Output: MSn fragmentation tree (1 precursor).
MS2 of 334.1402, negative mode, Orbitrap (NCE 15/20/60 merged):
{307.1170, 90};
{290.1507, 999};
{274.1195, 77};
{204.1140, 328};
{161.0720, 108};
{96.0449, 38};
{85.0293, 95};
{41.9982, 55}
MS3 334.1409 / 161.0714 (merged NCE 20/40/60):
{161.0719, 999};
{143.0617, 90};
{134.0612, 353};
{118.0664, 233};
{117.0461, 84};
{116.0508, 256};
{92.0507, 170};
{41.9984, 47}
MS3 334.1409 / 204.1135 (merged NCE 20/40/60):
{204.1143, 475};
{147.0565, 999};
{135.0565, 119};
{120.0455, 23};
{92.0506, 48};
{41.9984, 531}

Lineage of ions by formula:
C16H20N3O5-, minus C7H11NO4 gives C9H9N2O-
C16H20N3O5-, minus C5H6O4 gives C11H14N3O-
Determine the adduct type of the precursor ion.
[M-H]-
So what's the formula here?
C16H21N3O5
Molecular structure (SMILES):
COC(C)(C(=O)O)C(=O)N1CCN(c2ccc(C(N)=O)cc2)CC1
